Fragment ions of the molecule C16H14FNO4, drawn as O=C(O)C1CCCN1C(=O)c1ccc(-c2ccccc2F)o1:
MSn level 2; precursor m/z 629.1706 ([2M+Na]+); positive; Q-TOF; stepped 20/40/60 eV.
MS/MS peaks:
- over 30%: 326.080 [C16H14FNNaO4+]
- 5 to 30%: 229.027,81.032 [C5H5O+]
- up to 5%: 207.043
